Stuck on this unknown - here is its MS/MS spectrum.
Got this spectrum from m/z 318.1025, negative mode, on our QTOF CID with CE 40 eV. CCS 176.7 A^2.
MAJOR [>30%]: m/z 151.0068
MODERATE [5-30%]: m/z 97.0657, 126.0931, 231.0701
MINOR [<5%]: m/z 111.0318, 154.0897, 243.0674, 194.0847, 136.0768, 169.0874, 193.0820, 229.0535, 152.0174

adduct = [M-H]-
neutral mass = 319.1088
precursor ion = C16H17ClN3O2-
fragments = 151.0068 C7H4ClN2-, 126.0931 C7H12NO-, 97.0657 C6H9O-
formula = C16H18ClN3O2
rdbe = 9
groups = amide, aniline nitrogen, nitrile, benzene ring, pyrrolidine, aryl chloride
smiles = CNC(=O)C12CCOCC1CN(c1cc(Cl)ccc1C#N)C2
